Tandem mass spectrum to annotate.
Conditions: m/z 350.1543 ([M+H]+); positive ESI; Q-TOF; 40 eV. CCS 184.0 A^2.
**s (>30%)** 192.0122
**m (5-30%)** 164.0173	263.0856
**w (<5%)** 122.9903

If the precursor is [M+H]+, then M = 350.1543 - 1.0073 = 349.1470 Da.
Elemental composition C17H23N3O3S (+2.9 ppm, RDBE 8), picked from 60 formulas within 10 ppm.
Major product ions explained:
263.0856 C13H15N2O2S+, loss of morpholine (C4H9NO)
192.0122 C9H6NO2S+, loss of C8H18N2O
164.0173 C8H6NOS+, loss of C9H18N2O2
Confirmed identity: 2-(furan-2-yl)-5-methyl-N-[2-methyl-3-(morpholin-4-yl)propyl]-1,3-thiazole-4-carboxamide, C17H23N3O3S, C(C)(CNC(=O)c1nc(-c2ccco2)sc1C)CN1CCOCC1
